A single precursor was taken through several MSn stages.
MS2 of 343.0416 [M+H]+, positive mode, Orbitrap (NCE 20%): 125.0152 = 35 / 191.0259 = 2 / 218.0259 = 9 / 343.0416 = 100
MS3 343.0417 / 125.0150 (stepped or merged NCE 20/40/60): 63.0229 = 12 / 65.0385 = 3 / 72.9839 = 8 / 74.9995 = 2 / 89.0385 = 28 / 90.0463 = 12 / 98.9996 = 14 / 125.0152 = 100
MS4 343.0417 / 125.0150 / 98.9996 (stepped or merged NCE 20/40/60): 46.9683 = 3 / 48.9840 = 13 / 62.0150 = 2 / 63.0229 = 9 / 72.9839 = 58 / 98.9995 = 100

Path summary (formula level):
C16H12ClN4OS+, minus C9H6N4OS gives C7H6Cl+, minus C2H2 gives C5H4Cl+
Composition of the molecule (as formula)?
C16H11ClN4OS
Give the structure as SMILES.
Clc1cccc(CSc2nnc3ccc(-c4ccco4)nn23)c1
